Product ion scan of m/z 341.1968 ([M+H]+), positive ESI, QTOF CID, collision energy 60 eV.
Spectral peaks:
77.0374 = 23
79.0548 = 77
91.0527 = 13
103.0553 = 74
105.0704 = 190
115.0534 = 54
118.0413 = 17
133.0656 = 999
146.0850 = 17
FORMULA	C19H24N4O2
SMILES	COC1CC(c2nc(C3CC3)n[nH]2)N(Cc2ccc3c(c2)CCO3)C1
NAME	3-cyclopropyl-5-[(2S,4R)-1-[(2,3-dihydro-1-benzofuran-5-yl)methyl]-4-methoxypyrrolidin-2-yl]-1H-1,2,4-triazole
